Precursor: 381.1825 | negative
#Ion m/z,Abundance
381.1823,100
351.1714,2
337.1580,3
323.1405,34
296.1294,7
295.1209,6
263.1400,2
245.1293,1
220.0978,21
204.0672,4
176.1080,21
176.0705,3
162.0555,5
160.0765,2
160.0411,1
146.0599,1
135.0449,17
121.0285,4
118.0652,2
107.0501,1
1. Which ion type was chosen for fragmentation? [M-H]-
2. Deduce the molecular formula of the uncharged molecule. C22H26N2O4
3. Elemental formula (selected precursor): C22H25N2O4-
4. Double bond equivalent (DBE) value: 11
5. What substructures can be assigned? amide; phenol; tertiary amine; benzene ring; morpholine
6. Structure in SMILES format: O=C(c1cccc(CN2CCOCC2)c1)N1CCOC(c2cccc(O)c2)C1
7. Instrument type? Bruker timsTOF Pro 2
8. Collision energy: 40 eV
9. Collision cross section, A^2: 192.4
